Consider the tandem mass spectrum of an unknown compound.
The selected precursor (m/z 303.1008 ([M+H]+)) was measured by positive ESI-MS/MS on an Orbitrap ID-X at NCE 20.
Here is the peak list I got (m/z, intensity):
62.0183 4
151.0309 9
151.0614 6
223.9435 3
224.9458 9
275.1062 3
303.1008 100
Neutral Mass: 302.0934
Precursor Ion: C15H16ClN4O+
Fragments: 275.1062 C14H16ClN4+; 151.0614 C6H7N4O+; 151.0309 C9H8Cl+
Neutral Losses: CO (carbon monoxide) to 275.1062
Formula: C15H15ClN4O
Rdbe: 10
Groups: amide; benzene ring; aryl chloride
Smiles: O=C(N1CCn2ncnc2C1)C1(c2cccc(Cl)c2)CC1
Name: 7-[1-(3-chlorophenyl)cyclopropanecarbonyl]-5H,6H,7H,8H-[1,2,4]triazolo[1,5-a]pyrazine
